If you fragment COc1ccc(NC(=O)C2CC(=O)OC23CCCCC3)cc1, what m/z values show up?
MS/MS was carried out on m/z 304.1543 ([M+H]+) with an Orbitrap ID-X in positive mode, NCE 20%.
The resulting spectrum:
<pre>
124.0754; 100 (C7H10NO+)
135.0802; 22 (C9H11O+)
137.0959; 27 (C9H13O+)
153.0907; 15 (C9H13O2+)
163.0752; 39 (C10H11O2+)
181.0857; 16 (C10H13O3+)
286.1435; 72 (C17H20NO3+)
304.1513; 18
</pre>
